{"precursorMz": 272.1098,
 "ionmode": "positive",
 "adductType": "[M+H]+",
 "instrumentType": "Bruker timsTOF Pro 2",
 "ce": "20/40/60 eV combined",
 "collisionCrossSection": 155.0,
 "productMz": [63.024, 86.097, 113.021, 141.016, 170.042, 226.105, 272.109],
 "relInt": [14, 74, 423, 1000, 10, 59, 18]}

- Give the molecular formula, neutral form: C13H15F2NO3
- Can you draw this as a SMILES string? CC(C)CN(CC(=O)O)C(=O)c1cc(F)ccc1F
